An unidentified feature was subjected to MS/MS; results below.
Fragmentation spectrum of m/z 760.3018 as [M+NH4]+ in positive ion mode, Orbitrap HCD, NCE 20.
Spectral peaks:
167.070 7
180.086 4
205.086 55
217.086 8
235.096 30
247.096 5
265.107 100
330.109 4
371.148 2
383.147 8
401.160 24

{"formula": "C34H46O18", "smiles": "OC1C(CO)OC(Oc2c(OC)cc(C3OCC4C(c5cc(OC)c(OC6OC(CO)C(O)C(O)C6O)c(OC)c5)OCC34)cc2OC)C(O)C1O", "name": "Liriodendrin"}
